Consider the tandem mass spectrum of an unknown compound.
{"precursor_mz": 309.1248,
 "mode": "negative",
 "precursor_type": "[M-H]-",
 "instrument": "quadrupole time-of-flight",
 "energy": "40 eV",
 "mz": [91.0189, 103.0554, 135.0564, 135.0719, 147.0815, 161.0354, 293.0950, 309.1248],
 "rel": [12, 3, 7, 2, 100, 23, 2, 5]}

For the [M-H]- case the neutral comes to 309.1248 + 1.0073 = 310.1321 Da.
10 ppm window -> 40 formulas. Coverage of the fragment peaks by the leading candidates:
C18H18N2O3 +1.1 ppm, 99%
C11H18N8OS -1.1 ppm, 100%
C15H19FN2O4 -2.6 ppm, 99%
C14H14N8O +9.7 ppm, 97%
C15H22N2O3S -9.8 ppm, 100%
Explained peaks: C18H18N2O3 ties C11H18N8OS. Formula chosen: C18H18N2O3 (+1.1 ppm, RDBE 11).
Reading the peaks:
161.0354 C8H5N2O2-, loss of C10H12O
147.0815 C10H11O-, loss of C8H6N2O2
135.0564 C7H7N2O-, loss of C11H10O2
103.0554 C8H7-, loss of C10H10N2O3
91.0189 C6H3O-, loss of C12H14N2O2
Putative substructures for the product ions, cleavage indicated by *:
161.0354 *C(=O)Nc1cccc(C(N)=O)c1
147.0815 *c1cccc2c1OC(C)C2C
135.0564 *Nc1cccc(C(N)=O)c1
The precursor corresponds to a C18H18N2O3 species with structure CC1Oc2c(C(=O)Nc3cccc(C(N)=O)c3)cccc2C1C.
